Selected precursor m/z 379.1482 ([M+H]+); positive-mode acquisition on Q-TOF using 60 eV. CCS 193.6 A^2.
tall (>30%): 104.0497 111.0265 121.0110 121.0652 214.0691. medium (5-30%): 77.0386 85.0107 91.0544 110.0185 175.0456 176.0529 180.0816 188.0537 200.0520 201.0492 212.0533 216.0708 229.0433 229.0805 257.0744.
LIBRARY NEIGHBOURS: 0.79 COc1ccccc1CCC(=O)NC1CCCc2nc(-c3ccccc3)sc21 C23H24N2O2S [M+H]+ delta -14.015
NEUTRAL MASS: 378.1402
FORMULA: C22H22N2O2S
GROUPS: amide, methoxy, benzene ring, thiazole
NAME: 2-(3-methoxyphenyl)-N-(2-phenyl-4,5,6,7-tetrahydro-1,3-benzothiazol-7-yl)acetamide
SMILES: COc1cccc(CC(=O)NC2CCCc3nc(-c4ccccc4)sc32)c1
